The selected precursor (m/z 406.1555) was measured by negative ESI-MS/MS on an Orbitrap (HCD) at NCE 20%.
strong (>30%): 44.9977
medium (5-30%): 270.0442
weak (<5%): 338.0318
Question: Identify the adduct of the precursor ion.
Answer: [M+HCOO]-
Question: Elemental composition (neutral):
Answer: C17H23N5O2S
Question: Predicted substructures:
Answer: amide; piperidine
Question: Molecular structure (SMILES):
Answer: O=C(CC1CCN(c2nnc(-c3ccon3)s2)CC1)NC1CCCC1
